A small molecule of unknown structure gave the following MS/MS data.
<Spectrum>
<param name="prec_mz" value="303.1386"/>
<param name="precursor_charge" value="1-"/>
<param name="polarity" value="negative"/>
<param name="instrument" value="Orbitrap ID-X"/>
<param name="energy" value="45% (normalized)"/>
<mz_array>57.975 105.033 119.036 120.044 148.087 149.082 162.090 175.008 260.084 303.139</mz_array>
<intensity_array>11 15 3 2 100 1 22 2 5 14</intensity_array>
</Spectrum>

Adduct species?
[M-H]-
Precursor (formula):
C14H19N6S-
Fragment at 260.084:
C11H12N6S-
Identify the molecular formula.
C14H20N6S
Number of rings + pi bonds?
8
What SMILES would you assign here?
CC(C)Cc1cc(-c2nn3c(CC(C)C)nnc3s2)n[nH]1
